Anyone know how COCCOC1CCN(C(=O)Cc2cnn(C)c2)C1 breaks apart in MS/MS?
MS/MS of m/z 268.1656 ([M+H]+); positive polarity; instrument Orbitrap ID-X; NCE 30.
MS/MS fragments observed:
idx	m/e	rel. int.
1	70.0647	100
2	95.0600	44
3	123.0549	5
4	146.1172	58
5	192.1129	4
6	268.1655	10
